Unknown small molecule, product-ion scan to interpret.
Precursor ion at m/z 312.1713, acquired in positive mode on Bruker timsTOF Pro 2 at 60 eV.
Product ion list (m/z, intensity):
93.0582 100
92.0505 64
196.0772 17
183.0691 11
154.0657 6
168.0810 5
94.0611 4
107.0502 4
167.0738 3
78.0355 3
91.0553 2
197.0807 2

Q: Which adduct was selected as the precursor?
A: [M+H]+
Q: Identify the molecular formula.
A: C18H21N3O2
Q: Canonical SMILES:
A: C=CCNC(=O)NC(C)c1cccc(OCc2ccccn2)c1
